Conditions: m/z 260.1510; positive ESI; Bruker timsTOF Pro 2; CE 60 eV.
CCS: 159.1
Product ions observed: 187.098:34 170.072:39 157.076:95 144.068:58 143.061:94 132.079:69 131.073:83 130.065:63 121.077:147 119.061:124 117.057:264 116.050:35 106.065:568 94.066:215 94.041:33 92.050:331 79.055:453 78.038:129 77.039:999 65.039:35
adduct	[M+H]+
formula	C13H17N5O
precursor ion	C13H18N5O+
fragments	121.077 C7H9N2+, 106.065 C7H8N+, 94.066 C6H8N+, 92.050 C6H6N+, 77.039 C6H5+
rdbe	8
smiles	Cc1ccc(CNc2[nH]ncc2C(=O)N(C)C)nc1
name	N,N-dimethyl-5-{[(5-methylpyridin-2-yl)methyl]amino}-1H-pyrazole-4-carboxamide
